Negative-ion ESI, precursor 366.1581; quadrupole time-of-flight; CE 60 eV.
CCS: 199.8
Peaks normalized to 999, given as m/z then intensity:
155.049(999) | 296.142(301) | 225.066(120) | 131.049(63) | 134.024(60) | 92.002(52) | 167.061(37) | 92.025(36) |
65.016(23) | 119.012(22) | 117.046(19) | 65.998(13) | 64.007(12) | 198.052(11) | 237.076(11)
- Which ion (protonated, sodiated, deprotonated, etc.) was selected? [M-H]-
- Neutral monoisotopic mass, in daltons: 367.1644
- Possible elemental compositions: C16H22FN5O4 (-0.6 ppm), C19H21N5O3 (+2.6 ppm), C13H23F2N5O5 (-3.7 ppm), C11H25N7O5S (+4.3 ppm); 56 CHNOPSFCl formulas within 10 ppm
- What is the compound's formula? C19H21N5O3
- Label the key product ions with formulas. 155.049 C11H7O-; 131.049 C9H7O-
- Neutral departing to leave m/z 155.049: C8H13N5O2
- Proposed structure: O=C(CCC1CCOCC1)Nc1ccc(-n2ncc3c(=O)[nH]cnc32)cc1
